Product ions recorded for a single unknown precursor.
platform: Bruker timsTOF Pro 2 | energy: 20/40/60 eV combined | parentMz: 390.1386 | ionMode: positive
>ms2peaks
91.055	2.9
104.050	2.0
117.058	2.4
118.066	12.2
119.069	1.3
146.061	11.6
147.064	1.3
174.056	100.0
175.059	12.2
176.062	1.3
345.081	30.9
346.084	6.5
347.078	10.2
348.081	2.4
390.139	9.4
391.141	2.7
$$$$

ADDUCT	[M+H]+
PRECURSOR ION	C20H22ClFN3O2+
NEUTRAL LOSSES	C2H7N (dimethylamine or ethylamine) to 345.081
DIAGNOSTIC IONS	91.055 = benzyl/tropylium
FORMULA	C20H21ClFN3O2
RDBE	11
GROUPS	amide, lactam, tertiary amine, benzene ring, aryl fluoride, aryl chloride
SMILES	CN(C)C(CNC(=O)c1ccc2c(c1)CCC(=O)N2)c1c(F)cccc1Cl
NAME	N-[2-(2-chloro-6-fluorophenyl)-2-(dimethylamino)ethyl]-2-oxo-1,2,3,4-tetrahydroquinoline-6-carboxamide
